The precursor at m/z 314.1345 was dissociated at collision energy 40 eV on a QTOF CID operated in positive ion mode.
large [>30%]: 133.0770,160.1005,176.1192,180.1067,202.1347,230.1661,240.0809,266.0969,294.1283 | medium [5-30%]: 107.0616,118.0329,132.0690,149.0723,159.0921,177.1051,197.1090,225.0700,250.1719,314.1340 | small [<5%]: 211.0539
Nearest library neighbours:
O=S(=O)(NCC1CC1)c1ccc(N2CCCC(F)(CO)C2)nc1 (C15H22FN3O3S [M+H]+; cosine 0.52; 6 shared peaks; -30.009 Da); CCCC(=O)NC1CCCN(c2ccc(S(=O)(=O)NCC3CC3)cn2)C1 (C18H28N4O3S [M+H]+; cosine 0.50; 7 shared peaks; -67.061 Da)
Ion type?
[M+H]+
Neutral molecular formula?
C14H20FN3O2S
Interpreted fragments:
294.1283 C14H20N3O2S+; 266.0969 C12H16N3O2S+; 240.0809 C10H14N3O2S+; 225.0700 C10H13N2O2S+; 211.0539 C9H11N2O2S+; 159.0921 C10H11N2+; 118.0329 C4H8NOS+
Putative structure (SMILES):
O=S(=O)(c1ccnc(N2CCCC(F)C2)c1)N1CCCC1
